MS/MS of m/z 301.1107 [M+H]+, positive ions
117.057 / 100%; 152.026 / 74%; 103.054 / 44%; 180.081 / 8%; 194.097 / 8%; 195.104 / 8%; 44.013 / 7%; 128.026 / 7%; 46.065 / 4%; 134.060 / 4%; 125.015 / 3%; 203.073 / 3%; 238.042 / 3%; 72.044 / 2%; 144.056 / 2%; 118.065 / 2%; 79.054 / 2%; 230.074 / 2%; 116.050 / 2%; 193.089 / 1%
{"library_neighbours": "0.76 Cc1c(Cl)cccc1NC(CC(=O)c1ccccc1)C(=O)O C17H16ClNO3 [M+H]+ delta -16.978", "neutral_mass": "300.1029", "formula": "C17H17ClN2O", "diagnostic_ions": "125.015 = chlorobenzyl", "smiles": "CCN=C1Nc2ccc(Cl)cc2C(C)(c2ccccc2)O1", "instrument": "Orbitrap ID-X", "collision_energy": "NCE 60%"}
